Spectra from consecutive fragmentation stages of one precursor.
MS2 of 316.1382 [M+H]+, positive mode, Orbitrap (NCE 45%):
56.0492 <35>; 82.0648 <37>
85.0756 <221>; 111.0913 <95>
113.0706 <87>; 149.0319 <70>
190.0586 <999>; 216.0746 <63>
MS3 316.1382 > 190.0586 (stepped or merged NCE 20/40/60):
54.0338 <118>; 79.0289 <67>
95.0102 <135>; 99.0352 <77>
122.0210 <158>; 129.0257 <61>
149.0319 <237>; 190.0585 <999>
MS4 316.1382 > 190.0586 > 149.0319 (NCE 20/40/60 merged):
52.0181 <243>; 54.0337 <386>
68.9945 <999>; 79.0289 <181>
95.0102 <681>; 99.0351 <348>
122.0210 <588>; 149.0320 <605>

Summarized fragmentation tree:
C13H17F3N5O+ -(C6H10N2O)-> C7H7F3N3+ -(C2H3N)-> C5H4F3N2+
Q: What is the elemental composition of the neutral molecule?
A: C13H16F3N5O
Q: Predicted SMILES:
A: Cc1nc(N2CC(N3CCNC(=O)C3)C2)cc(C(F)(F)F)n1
